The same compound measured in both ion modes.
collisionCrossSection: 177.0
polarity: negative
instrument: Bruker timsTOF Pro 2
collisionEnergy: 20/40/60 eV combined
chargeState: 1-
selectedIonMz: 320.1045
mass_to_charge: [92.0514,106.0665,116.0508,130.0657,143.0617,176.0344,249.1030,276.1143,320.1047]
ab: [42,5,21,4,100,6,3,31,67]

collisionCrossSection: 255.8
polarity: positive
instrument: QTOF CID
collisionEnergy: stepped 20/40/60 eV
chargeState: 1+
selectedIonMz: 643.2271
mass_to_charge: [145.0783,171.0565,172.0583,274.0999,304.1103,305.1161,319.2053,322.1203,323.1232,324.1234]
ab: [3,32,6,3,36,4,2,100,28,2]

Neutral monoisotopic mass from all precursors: 321.1118 from 320.1045 as [M-H]-, 321.1099 from 643.2271 as [2M+H]+.
- Which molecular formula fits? C18H15N3O3
- Peak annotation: from the [2M+H]+ precursor, 322.1203 C18H16N3O3+; 274.0999 C17H12N3O+; 171.0565 C10H7N2O+
- Compound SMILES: c1cc(C)c(NC(=O)c2cnn(-c3ccccc3)c2)cc1C(=O)O
- Identity: 4-methyl-3-(1-phenyl-1H-pyrazole-4-amido)benzoic acid
